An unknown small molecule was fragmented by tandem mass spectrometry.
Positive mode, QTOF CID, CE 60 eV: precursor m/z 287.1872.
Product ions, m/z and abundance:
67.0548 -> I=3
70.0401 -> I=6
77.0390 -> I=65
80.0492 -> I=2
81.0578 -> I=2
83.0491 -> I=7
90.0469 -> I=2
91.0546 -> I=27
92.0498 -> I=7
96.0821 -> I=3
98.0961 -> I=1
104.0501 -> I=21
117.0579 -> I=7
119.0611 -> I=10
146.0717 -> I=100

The [M+H]+ assignment implies a neutral mass of 287.1872 - 1.0073 = 286.1799 Da.
Filtering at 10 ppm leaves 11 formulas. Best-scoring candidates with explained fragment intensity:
C16H22N4O +2.0 ppm, 100%
C13H23FN4O2 -2.0 ppm, 50%
C9H19FN10 +7.4 ppm, 62%
Scoring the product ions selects C16H22N4O (mass error +2.0 ppm, RDBE 8).
Fragment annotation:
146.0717 C8H8N3+, loss of C8H15NO
96.0821 C6H10N+, loss of C10H13N3O
92.0498 C6H6N+, loss of C10H17N3O
83.0491 C5H7O+, loss of C11H16N4
77.0390 C6H5+, loss of C10H18N4O; phenyl
70.0401 C2H4N3+, loss of C14H19NO
67.0548 C5H7+, loss of C11H16N4O
Compound: CCOC1CC(CNCc2nncn2-c2ccccc2)C1; Formula: C16H22N4O
